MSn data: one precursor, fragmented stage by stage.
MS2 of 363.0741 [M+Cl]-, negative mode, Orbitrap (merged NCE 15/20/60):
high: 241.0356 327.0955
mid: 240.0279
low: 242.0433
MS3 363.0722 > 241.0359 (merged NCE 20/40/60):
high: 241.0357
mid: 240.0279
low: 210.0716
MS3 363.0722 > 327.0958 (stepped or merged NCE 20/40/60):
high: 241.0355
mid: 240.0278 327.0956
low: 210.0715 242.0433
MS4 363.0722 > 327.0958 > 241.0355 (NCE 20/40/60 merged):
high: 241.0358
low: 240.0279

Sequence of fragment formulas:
C18H17ClFN2OS- -(C4H9ClNO)-> C14H8FNS-
C18H17ClFN2OS- -(ClH)-> C18H16FN2OS- -(C4H8NO)-> C14H8FNS-
Question: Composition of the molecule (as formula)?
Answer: C18H17FN2OS
Question: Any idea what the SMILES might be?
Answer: CC(=O)NCCSc1c(-c2ccc(F)cc2)[nH]c2ccccc12
Question: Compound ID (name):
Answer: N-[2-[[2-(4-fluorophenyl)-1H-indol-3-yl]sulfanyl]ethyl]acetamide
